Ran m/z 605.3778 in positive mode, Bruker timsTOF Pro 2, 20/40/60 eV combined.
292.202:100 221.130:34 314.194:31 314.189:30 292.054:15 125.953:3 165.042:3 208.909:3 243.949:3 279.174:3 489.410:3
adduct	[2M+Na]+
neutral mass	291.1947
formula	C16H25N3O2
rdbe	6
groups	amide; tertiary amine; pyrrolidine
smiles	CCN1CCC2CCC(C1)N2C(=O)c1cc(C(C)C)on1
